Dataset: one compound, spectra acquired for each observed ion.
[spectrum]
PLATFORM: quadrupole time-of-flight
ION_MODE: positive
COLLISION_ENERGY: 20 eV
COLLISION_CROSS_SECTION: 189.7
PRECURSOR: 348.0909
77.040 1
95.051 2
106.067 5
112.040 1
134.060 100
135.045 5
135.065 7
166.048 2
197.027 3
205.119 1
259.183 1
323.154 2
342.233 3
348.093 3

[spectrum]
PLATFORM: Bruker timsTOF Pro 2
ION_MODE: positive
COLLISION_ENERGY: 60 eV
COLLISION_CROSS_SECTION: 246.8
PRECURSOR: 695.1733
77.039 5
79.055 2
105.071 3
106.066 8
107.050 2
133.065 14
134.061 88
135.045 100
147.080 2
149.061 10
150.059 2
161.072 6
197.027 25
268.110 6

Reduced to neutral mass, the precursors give 347.0836 from 348.0909 as [M+H]+, 347.0830 from 695.1733 as [2M+H]+.
1. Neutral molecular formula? C17H17NO5S
2. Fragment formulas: from the [2M+H]+ precursor, 197.027 C9H9O3S+, 135.045 C8H7O2+, 134.061 C8H8NO+, 133.065 C9H9O+, 106.066 C7H8N+
3. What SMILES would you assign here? O=C(O)c1cccc(CNS(=O)(=O)c2ccc3c(c2)CCCO3)c1
